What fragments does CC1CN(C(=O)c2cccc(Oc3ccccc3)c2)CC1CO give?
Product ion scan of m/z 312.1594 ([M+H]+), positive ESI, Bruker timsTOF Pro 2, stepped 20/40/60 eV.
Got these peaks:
98.097 3 C6H12N+
115.055 53
141.071 95 C11H9+
168.057 4 C12H8O+
169.065 23 C12H9O+
197.060 98 C13H9O2+
312.160 100 C19H22NO3+
